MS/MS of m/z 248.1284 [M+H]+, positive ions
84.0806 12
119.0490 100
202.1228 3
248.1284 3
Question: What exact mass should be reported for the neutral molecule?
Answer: 247.1208
Question: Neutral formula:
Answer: C14H17NO3
Question: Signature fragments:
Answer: 84.0806 = tetrahydropyridinium (piperidine type)
Question: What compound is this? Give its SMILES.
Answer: Cc1ccc(C(=O)N2CCCCC2C(=O)O)cc1
Question: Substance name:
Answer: 1-(4-METHYLBENZOYL)PIPERIDINE-2-CARBOXYLIC ACID
Question: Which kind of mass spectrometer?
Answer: Orbitrap ID-X
Question: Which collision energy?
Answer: 20% (normalized)
